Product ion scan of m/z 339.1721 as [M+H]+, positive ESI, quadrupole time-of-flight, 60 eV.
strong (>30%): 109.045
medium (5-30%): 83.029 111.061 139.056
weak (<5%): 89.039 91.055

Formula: C17H23FN2O4
Smiles: CCC(C(=O)O)C(=O)N1CCN(Cc2cc(F)ccc2OC)CC1
